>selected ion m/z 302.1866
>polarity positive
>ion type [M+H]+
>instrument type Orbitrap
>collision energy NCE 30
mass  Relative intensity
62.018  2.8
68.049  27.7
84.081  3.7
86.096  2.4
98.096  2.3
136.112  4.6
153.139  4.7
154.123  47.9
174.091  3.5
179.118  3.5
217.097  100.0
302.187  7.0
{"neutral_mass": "301.1790", "fragments": "217.097 C12H13N2O2+, 179.118 C10H15N2O+, 153.139 C9H17N2+, 136.112 C9H14N+, 84.081 C5H10N+, 68.049 C4H6N+", "formula": "C17H23N3O2", "rdbe": "8", "groups": "methoxy; tertiary amine; urea; benzene ring; piperidine; alkyne", "smiles": "COc1ccc(NC(=O)NCC#CCN2CCCCC2)cc1"}
